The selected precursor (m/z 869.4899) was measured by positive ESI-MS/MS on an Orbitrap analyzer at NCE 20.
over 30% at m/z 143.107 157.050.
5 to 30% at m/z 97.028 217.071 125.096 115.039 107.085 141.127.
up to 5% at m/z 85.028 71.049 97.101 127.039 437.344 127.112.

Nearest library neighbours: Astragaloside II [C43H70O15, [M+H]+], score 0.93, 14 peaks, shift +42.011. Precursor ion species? [M+H]+. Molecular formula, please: C45H72O16. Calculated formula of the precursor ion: C45H73O16+. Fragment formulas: 217.071 C9H13O6+, 157.050 C7H9O4+, 143.107 C8H15O2+, 125.096 C8H13O+, 97.028 C5H5O2+. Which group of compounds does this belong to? Lipids and lipid-like molecules > Steroids and steroid derivatives > Steroidal glycosides. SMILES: CC(=O)OC1C(O)COC(OC2CCC34CC35CCC3(C)C(C6(C)CCC(C(C)(C)O)O6)C(O)CC3(C)C5CC(OC3OC(CO)C(O)C(O)C3O)C4C2(C)C)C1OC(C)=O. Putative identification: Astragaloside I. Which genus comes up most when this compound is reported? Astragalus.
